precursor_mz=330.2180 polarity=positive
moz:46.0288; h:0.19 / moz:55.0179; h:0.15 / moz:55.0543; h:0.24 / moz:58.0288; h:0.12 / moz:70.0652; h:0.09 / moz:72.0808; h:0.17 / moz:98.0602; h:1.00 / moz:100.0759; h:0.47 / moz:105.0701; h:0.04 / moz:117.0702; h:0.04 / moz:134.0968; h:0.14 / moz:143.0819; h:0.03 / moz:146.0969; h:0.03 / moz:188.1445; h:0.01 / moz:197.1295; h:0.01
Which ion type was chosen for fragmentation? [M+H]+
Formula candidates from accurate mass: C10H29FN7O2P (+0.9 ppm), C19H27N3O2 (+1.2 ppm), C9H28FN9OS (-4.4 ppm), C18H32ClNO2 (-4.4 ppm); 12 CHNOPSFCl formulas within 5 ppm
Candidate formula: C19H27N3O2
What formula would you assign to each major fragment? 134.0968 C9H12N+, 100.0759 C5H10NO+, 98.0602 C5H8NO+, 72.0808 C4H10N+, 58.0288 C2H4NO+, 55.0543 C4H7+, 55.0179 C3H3O+, 46.0288 CH4NO+
Candidate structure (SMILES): CCC(CNC(=O)C1CCCC(=O)N1)N1CCc2ccccc2C1
Which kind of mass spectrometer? Orbitrap ID-X
Collision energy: 60% (normalized)
